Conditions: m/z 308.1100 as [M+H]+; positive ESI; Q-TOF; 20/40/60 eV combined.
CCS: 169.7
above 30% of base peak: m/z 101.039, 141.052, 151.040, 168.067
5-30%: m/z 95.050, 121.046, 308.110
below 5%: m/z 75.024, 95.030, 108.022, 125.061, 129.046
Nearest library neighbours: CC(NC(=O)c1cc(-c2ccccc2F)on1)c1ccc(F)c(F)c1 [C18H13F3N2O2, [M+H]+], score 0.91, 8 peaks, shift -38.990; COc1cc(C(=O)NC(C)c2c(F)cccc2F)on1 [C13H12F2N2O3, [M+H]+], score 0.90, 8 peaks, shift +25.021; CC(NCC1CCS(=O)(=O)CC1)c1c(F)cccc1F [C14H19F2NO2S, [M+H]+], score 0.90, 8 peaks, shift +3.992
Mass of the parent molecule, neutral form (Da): 307.1020
Which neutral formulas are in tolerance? C9H21ClF2N3O2P (-0.2 ppm), C8H17ClF3N5O2 (+1.4 ppm), C7H17F3N5O3P (+2.0 ppm), C16H15F2NO3 (+2.4 ppm), C14H15ClFN5 (+8.9 ppm); 41 CHNOPSFCl formulas within 10 ppm
Write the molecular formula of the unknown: C16H15F2NO3
Translate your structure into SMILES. COc1ccc(C(=O)NC(C)c2ccc(F)cc2F)c(O)c1
Which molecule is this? N-[1-(2,4-difluorophenyl)ethyl]-2-hydroxy-4-methoxybenzamide
